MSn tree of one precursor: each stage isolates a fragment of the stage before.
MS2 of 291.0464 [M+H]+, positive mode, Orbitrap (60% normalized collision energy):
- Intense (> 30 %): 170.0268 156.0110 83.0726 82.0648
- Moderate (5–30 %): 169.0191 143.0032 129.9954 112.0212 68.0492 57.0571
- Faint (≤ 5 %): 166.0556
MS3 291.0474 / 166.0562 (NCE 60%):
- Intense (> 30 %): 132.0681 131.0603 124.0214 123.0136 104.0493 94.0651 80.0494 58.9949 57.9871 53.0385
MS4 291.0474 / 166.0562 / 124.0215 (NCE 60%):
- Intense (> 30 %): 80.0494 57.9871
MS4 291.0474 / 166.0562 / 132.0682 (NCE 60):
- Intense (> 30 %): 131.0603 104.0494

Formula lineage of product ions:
C10H15N2O4S2+, minus C2H5O4S gives C8H10N2S+, minus C2H4N gives C6H6NS+
C10H15N2O4S2+, minus C2H5O4S gives C8H10N2S+, minus H2S gives C8H8N2+
What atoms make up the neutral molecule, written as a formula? C10H14N2O4S2. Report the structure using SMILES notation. CS(=O)(=O)N1CCC(c2ncc(C(=O)O)s2)CC1. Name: 2-(1-methanesulfonylpiperidin-4-yl)-1,3-thiazole-5-carboxylic acid.
